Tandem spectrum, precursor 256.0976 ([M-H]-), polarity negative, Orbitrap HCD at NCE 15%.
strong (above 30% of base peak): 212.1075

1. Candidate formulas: C15H15NO3 (-1.2 ppm), C10H16ClN5O (+2.1 ppm), C9H16N5O2P (+2.8 ppm), C10H15F4NO2 (+3.8 ppm), C10H18F3NOS (-4.8 ppm); 12 CHNOPSFCl formulas within 5 ppm
2. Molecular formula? C15H15NO3
3. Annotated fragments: 212.1075 C14H14NO-
4. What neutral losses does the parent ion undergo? CO2 (carbon dioxide) to 212.1075
5. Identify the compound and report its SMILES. O=C(O)C1CN(C(=O)C2CC23CC3)c2ccccc21
